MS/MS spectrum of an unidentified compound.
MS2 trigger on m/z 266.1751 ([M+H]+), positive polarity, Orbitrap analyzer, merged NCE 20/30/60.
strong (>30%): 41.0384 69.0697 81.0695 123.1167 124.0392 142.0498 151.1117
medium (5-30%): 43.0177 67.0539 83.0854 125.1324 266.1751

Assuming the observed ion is [M+H]+, M is 266.1751 - 1.0073 = 265.1678 Da.
Got 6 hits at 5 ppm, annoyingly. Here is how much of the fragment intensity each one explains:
C15H23NO3 +0.1 ppm, 100%
C13H25F2NS +0.9 ppm, 67%
C8H23N7OS -2.5 ppm, 46%
C9H24N5O2P +4.0 ppm, 77%
The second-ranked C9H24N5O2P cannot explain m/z 142.0498, whereas C15H23NO3 assigns it as C6H8NO3+.
Highest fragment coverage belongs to C15H23NO3, which deviates by +0.1 ppm and has RDBE 5.
Product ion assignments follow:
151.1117 C10H15O+, loss of C5H9NO2
142.0498 C6H8NO3+, loss of C9H16
124.0392 C6H6NO2+, loss of C9H18O
123.1167 C9H15+, loss of C6H9NO3
81.0695 C6H9+, loss of C9H15NO3
69.0697 C5H9+, loss of C10H15NO3; prenyl cation
41.0384 C3H5+, loss of C12H19NO3
Pieces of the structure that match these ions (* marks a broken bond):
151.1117 *C(=O)C1C(C=C(C)C)C1(C)C
142.0498 *C(=O)NC1CC(C(=O)O)C1
124.0392 *C(=O)NC1CC(C(*)=O)C1
123.1167 *C1C(C=C(C)C)C1(C)C
Pretty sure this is (1s,3s)-3-[2,2-dimethyl-3-(2-methylprop-1-en-1-yl)cyclopropaneamido]cyclobutane-1-carboxylic acid, C15H23NO3, SMILES CC(C)=CC1C(C(=O)NC2CC(C(=O)O)C2)C1(C)C.
